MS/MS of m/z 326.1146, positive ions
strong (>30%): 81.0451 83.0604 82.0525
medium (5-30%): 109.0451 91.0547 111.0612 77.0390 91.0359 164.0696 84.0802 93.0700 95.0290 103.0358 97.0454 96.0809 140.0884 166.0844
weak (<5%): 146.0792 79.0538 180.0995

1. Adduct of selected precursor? [M+H]+
2. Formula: C12H18F3N3O2S
3. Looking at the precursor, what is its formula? C12H19F3N3O2S+
4. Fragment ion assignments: 103.0358 C5H5F2+; 93.0700 C7H9+; 91.0547 C7H7+; 91.0359 C4H5F2+; 84.0802 C5H10N+; 83.0604 C4H7N2+; 82.0525 C4H6N2+; 81.0451 C4H5N2+
5. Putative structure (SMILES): Cn1nccc1S(=O)(=O)N1CCC(C(F)(F)F)C(C)(C)C1
6. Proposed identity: 3,3-dimethyl-1-[(1-methyl-1H-pyrazol-5-yl)sulfonyl]-4-(trifluoromethyl)piperidine
7. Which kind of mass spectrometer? Bruker timsTOF Pro 2
8. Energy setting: 60 eV
9. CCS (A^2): 169.2
